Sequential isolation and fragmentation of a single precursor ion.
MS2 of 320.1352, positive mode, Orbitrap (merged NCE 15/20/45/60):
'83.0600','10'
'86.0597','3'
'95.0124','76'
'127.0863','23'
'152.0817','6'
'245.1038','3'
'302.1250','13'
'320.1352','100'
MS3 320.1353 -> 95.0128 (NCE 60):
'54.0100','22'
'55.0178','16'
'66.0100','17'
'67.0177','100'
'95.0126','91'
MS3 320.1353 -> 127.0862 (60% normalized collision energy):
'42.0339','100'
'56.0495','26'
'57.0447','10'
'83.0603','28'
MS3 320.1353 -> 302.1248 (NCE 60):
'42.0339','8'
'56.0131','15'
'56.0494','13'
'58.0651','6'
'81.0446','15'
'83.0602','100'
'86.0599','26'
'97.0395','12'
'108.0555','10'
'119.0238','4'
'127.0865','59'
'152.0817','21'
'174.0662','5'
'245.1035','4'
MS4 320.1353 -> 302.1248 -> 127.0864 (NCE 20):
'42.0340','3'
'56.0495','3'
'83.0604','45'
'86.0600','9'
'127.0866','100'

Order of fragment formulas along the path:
C14H18N5O4+ -(C9H15N5O2)-> C5H3O2+
C14H18N5O4+ -(H2O)-> C14H16N5O3+
Adduct: [M+H]+
Formula: C14H17N5O4
Smiles: COc1nc(CNC(=O)c2ccoc2)nc(N2CCOCC2)n1
